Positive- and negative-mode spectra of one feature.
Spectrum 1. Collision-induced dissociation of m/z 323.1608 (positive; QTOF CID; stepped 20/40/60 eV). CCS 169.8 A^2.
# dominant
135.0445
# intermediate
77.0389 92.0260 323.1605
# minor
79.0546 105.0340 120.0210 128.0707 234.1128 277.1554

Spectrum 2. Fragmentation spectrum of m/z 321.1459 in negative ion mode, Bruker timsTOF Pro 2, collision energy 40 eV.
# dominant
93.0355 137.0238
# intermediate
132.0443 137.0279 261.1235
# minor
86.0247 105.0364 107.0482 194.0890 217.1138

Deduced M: 322.1535 from 323.1608 as [M+H]+; 322.1532 from 321.1459 as [M-H]-.
formula	C16H22N2O5
fragments	from the [M+H]+ precursor, 234.1128 C13H16NO3+, 135.0445 C8H7O2+, 92.0260 C6H4O+, 77.0389 C6H5+
smiles	COc1ccccc1C(=O)N1CCOC(CN(C)CC(=O)O)C1
